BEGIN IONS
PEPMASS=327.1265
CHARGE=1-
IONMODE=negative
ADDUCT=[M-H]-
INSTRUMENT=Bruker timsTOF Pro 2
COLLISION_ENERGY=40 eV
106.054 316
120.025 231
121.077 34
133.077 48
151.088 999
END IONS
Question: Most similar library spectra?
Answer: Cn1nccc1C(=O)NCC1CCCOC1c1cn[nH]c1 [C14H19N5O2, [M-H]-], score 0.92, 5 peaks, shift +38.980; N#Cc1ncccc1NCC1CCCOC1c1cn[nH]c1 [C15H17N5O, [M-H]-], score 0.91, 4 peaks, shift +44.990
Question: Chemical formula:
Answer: C17H17FN4O2
Question: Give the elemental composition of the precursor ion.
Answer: C17H16FN4O2-
Question: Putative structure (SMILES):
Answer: N#Cc1ccc(CNC(=O)C2CCCOC2c2cn[nH]c2)cc1F
